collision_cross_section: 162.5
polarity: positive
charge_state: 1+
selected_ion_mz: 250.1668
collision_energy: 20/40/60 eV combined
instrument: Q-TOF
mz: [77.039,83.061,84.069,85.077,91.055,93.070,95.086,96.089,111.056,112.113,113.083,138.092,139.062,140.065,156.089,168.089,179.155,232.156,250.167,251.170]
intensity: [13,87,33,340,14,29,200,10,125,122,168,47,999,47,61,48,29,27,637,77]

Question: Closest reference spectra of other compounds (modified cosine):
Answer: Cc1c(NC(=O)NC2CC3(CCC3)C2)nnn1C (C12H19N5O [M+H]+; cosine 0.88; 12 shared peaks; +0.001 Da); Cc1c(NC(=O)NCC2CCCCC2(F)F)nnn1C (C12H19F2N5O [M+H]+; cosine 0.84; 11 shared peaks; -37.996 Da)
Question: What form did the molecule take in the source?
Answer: [M+H]+
Question: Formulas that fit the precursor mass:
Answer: C12H19N5O (+2.3 ppm), C9H20FN5O2 (-2.3 ppm), C10H24N3O2P (-4.4 ppm), C11H24ClN3O (-5.1 ppm), C11H23NO5 (+7.6 ppm); 6 CHNOPSFCl formulas within 10 ppm
Question: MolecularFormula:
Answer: C12H19N5O
Question: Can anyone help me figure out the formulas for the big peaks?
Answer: 139.062 C5H7N4O+, 95.086 C7H11+, 85.077 C4H9N2+
Question: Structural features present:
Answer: urea
Question: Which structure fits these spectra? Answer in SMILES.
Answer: C1=CCCC(CNC(=O)Nc2nnn(C)c2C)C1
